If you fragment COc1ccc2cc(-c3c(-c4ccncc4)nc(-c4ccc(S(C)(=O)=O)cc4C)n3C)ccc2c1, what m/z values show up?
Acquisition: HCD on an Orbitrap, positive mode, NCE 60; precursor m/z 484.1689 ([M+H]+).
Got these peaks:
362.1649   0.10
390.1605   0.10
404.1756   0.06
405.1837   1.00
437.1737   0.07
441.1508   0.17
468.1395   0.03
484.1684   0.08
